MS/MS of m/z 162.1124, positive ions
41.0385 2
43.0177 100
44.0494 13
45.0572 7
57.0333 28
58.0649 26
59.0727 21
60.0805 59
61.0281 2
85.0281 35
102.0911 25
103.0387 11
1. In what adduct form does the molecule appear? [M]+
2. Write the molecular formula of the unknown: C7H16NO3+
3. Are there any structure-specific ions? 85.0281 = acylcarnitine marker; 60.0805 = protonated trimethylamine; 58.0649 = dimethyliminium
4. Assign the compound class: Organic nitrogen compounds > Organonitrogen compounds > Quaternary ammonium salts
5. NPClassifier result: Fatty acids > Fatty esters > Fatty acyl carnitines
6. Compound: L-carnitine
7. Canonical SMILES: C[N+](C)(C)CC(O)CC(=O)O
8. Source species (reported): Homo sapiens, Caenorhabditis elegans
9. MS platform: Orbitrap ID-X
10. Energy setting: NCE 60
